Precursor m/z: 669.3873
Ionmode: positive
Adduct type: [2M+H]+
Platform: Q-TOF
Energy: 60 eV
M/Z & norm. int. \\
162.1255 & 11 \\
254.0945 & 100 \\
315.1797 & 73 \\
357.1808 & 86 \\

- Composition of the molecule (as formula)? C18H26N2O4
